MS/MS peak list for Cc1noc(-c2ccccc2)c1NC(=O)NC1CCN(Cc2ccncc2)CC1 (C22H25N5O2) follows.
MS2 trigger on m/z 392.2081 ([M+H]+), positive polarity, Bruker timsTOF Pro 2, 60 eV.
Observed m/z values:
80.051 (32), 92.051 (100), 105.034 (22), 106.066 (29), 121.077 (19), 130.066 (23), 175.124 (47)
Collision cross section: 195.2
